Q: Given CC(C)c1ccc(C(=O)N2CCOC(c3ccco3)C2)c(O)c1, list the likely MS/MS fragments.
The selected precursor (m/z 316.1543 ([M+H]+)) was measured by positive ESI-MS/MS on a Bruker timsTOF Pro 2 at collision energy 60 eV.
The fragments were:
m/z	I	Ion
148.0524	1.000	C9H8O2+
120.0578	0.984	C8H8O+
163.0761	0.721	C10H11O2+
119.0498	0.464	C8H7O+
91.0550	0.420	C7H7+
115.0546	0.186	C9H7+
107.0495	0.121	C7H7O+
144.0579	0.111	C10H8O+
141.0708	0.104
77.0398	0.091	C6H5+
95.0135	0.087	C5H3O2+
